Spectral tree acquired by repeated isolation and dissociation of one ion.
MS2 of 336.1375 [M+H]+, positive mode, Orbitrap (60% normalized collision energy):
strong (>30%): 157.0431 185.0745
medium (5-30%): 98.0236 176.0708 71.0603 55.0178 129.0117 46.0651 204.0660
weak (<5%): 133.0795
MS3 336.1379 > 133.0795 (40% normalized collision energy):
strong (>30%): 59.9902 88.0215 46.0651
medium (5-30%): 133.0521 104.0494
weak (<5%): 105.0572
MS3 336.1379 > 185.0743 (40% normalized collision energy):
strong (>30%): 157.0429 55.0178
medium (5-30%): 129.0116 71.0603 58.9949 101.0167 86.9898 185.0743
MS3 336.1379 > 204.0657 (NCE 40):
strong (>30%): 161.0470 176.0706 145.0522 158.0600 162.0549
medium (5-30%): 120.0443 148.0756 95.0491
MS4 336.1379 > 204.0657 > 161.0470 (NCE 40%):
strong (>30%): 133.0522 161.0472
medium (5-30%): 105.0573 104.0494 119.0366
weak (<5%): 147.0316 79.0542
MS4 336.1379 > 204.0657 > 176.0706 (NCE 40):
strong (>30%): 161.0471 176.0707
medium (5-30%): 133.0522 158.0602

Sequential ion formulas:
C16H22N3O3S+ -(C11H9NO3)-> C5H13N2S+
C16H22N3O3S+ -(C8H9NO2)-> C8H13N2OS+
C16H22N3O3S+ -(C5H12N2S)-> C11H10NO3+ -(C2H3O)-> C9H7NO2+
C16H22N3O3S+ -(C5H12N2S)-> C11H10NO3+ -(CO)-> C10H10NO2+
Question: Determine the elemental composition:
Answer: C16H21N3O3S
Question: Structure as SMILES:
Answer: CCN=C1SC(C(=O)Nc2ccccc2OC)CC(=O)N1CC
